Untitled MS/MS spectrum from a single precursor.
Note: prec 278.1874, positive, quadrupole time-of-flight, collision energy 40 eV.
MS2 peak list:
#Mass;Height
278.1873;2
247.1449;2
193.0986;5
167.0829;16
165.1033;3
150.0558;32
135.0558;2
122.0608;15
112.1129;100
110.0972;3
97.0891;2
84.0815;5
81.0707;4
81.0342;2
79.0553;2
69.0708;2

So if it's [M+H]+, the molecule itself is 278.1874 - 1.0073 = 277.1801 Da.
10 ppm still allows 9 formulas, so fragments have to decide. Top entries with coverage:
C8H23N9S +1.5 ppm, 69%
C13H28NO3P -2.0 ppm, 60%
C15H23N3O2 +4.0 ppm, 98%
C10H24ClN7 +7.0 ppm, 61%
C8H20FN9O +9.5 ppm, 61%
Of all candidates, C15H23N3O2 explains the product ions best (+4.0 ppm, RDBE 6).
Here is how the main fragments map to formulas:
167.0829 C8H11N2O2+, loss of C7H13N
150.0558 C8H8NO2+, loss of C7H16N2
122.0608 C7H8NO+, loss of C8H16N2O
112.1129 C7H14N+, loss of C8H10N2O2
84.0815 C5H10N+, loss of C10H14N2O2; tetrahydropyridinium (piperidine type)
Structural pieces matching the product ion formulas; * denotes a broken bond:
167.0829 *NC(=O)c1cc(C)nc(OC)c1
150.0558 *C(=O)c1cc(C)nc(OC)c1
122.0608 *c1cc(C)nc(OC)c1
112.1129 *C1CCN(C)C(C)C1
Identity: N-(1,2-dimethylpiperidin-4-yl)-2-methoxy-6-methylpyridine-4-carboxamide, C15H23N3O2, structure COc1cc(C(=O)NC2CCN(C)C(C)C2)cc(C)n1.
